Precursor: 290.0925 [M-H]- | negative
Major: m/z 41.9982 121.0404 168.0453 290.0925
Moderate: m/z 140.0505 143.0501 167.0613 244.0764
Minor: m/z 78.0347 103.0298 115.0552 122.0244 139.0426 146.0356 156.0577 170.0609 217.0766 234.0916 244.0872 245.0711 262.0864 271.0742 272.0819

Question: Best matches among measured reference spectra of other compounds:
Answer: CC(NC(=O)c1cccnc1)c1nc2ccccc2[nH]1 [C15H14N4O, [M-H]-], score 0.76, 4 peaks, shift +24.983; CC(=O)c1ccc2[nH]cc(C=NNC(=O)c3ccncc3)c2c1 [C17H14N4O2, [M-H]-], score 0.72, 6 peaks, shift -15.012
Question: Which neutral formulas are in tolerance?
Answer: C7H19F2N5OS2 (-0.5 ppm), C10H10FN9O (+1.9 ppm), C17H13N3O2 (-3.4 ppm), C10H18F4NO2P (-4.6 ppm), C10H18N3O5P (+4.7 ppm); 18 CHNOPSFCl formulas within 5 ppm
Question: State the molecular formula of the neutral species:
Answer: C17H13N3O2
Question: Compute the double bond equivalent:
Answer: 13
Question: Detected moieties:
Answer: amide; phenol; benzene ring; pyridine
Question: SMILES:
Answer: O=C(NN=Cc1c(O)ccc2ccccc12)c1ccncc1
Question: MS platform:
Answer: Orbitrap ID-X, MSn scans merged into one pseudo-MS2
Question: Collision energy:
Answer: merged NCE 20/30/40/60
